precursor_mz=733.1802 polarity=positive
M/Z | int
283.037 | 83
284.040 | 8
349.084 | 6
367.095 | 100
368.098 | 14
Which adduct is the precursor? [2M+H]+. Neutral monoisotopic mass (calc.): 366.0861. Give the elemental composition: C14H17F3N2O4S. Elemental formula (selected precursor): C28H35F6N4O8S2+. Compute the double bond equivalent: 6. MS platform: Bruker timsTOF Pro 2. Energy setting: 20 eV. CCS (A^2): 241.1.
